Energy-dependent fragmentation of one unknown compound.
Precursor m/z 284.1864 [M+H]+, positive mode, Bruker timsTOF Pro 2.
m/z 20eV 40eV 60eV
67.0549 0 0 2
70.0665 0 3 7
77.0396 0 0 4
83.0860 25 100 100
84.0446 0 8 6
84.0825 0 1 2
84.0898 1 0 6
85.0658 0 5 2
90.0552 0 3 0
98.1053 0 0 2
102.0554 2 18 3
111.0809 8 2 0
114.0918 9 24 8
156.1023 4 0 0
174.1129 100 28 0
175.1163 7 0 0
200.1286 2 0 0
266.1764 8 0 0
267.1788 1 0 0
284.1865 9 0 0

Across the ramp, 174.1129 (C8H16NO3+) is the base peak at the low end and 83.0860 (C6H11+) at the high end.
Q: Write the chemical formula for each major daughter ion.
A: 174.1129 C8H16NO3+; 114.0918 C6H12NO+; 102.0554 C4H8NO2+; 83.0860 C6H11+
Q: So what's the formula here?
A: C15H25NO4
Q: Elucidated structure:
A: O=C(O)CCN(C(=O)C1CCCCC1)C1CCOCC1
Q: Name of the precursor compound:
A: 3-[1-cyclohexyl-N-(oxan-4-yl)formamido]propanoic acid
